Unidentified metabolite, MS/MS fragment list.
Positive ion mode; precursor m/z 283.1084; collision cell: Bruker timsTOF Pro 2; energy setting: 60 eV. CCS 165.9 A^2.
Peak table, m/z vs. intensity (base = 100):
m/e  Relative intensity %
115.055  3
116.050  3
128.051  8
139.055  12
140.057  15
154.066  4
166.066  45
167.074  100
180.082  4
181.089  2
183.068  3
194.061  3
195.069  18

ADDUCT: [M+H]+
FORMULA: C16H14N2O3
SMILES: O=C(NCCO)c1cc(-c2ccco2)nc2ccccc12
